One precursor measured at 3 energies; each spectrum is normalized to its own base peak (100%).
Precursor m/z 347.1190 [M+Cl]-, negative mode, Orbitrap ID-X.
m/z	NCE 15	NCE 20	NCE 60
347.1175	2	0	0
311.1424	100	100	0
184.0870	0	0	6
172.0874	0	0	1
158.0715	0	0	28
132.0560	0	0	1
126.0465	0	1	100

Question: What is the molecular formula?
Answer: C16H17FN6
Question: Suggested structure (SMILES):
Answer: Cc1ncnc(N2CCN(c3nc4ccccc4[nH]3)CC2)c1F
